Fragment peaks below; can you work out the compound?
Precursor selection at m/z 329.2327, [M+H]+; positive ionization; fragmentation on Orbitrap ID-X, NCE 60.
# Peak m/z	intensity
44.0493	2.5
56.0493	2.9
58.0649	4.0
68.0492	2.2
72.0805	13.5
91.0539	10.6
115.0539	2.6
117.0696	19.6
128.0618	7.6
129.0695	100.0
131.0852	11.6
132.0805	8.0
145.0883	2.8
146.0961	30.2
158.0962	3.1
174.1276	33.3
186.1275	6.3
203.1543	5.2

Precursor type [M+H]+; M(neutral) = 329.2327 - 1.0073 = 328.2254 Da.
Considering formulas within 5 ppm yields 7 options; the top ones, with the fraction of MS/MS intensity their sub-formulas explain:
C14H28F4N4 +1.3 ppm, 9%
C9H26F2N10O -1.5 ppm, 74%
C12H25FN10 +2.0 ppm, 58%
C19H28N4O -2.7 ppm, 100%
The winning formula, C19H28N4O, shows a -2.7 ppm deviation and RDBE 8.
With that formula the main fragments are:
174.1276 C12H16N+, loss of C7H13N3O
146.0961 C10H12N+, loss of C9H17N3O
132.0805 C9H10N+, loss of C10H19N3O
131.0852 C10H11+, loss of C9H18N4O
129.0695 C10H9+, loss of C9H20N4O
128.0618 C10H8+, loss of C9H21N4O
117.0696 C9H9+, loss of C10H20N4O
91.0539 C7H7+, loss of C12H22N4O; benzyl/tropylium
72.0805 C4H10N+, loss of C15H19N3O
Cleaved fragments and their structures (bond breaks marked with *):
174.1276 *C1CN(C(*)C)CC1c1ccccc1
132.0805 *C(CN)C(*)c1ccccc1
91.0539 *C(*)c1ccccc1
Conclusion: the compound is CC(c1nc(C(C)(C)C)no1)N1CC(CN)C(c2ccccc2)C1, formula C19H28N4O.
